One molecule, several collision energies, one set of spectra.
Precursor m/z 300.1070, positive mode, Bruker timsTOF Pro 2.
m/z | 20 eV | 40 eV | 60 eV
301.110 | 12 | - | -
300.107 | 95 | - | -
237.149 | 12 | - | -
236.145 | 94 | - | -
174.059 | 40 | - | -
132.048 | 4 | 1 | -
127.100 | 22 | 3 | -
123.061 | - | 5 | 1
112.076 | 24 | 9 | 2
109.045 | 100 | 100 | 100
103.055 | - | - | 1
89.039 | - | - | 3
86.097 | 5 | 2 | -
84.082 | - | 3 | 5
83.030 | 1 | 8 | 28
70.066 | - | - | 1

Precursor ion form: [M+H]+. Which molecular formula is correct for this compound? C14H18FNO3S. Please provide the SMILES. O=C(CS(=O)(=O)Cc1cccc(F)c1)N1CCCCC1.
